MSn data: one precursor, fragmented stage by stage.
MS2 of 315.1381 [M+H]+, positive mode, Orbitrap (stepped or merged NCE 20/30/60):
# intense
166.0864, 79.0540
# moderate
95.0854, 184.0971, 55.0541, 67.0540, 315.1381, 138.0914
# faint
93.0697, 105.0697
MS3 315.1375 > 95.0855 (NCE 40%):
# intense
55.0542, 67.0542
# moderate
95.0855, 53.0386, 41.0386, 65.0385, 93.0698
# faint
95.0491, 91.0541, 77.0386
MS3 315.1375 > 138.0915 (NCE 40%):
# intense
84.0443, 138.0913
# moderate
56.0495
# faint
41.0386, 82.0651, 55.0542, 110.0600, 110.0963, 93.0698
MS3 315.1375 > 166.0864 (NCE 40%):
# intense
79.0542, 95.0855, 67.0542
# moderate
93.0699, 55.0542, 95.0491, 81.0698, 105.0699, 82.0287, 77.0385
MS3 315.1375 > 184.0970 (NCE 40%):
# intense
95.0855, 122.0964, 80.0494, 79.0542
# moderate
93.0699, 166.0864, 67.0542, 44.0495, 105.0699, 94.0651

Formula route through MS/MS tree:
C14H23N2O4S+ -(C7H12N2O4S)-> C7H11+
C14H23N2O4S+ -(C6H11NO3S)-> C8H12NO+
C14H23N2O4S+ -(C5H11NO2S)-> C9H12NO2+
1. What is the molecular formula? C14H22N2O4S
2. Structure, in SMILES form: C1C(N(C)C(=O)N2CC3C4CCC(O4)C3C2)CCS1(=O)=O
